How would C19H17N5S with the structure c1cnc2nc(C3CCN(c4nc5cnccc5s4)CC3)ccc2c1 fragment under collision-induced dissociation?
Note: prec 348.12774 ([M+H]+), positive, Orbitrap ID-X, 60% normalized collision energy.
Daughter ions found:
abundant [>30%] | 197.10735 [C13H13N2+]
less abundant [5-30%] | 131.06020 [C8H7N2+] / 168.06812 [C11H8N2+] / 169.07596 [C11H9N2+] / 171.09161 [C11H11N2+] / 181.07602 [C12H9N2+] / 182.08382 [C12H10N2+] / 195.09169 [C13H11N2+] / 348.12750 [C19H18N5S+]
low abundance [<5%] | 132.06805 / 137.01657 [C6H5N2S+] / 164.02759 [C7H6N3S+] / 183.09163 [C12H11N2+] / 305.08572 [C17H13N4S+]
